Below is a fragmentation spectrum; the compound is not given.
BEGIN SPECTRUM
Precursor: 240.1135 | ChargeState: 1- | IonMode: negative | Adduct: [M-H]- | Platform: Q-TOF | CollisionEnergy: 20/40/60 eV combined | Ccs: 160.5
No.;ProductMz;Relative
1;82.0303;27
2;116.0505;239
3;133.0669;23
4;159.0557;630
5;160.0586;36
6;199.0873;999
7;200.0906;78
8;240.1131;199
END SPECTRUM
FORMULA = C14H15N3O
GROUPS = amide, nitrile, pyridine
NAME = N-(1-cyanobutan-2-yl)indolizine-2-carboxamide
SMILES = C(CC)(CC#N)NC(=O)c1cc2ccccn2c1
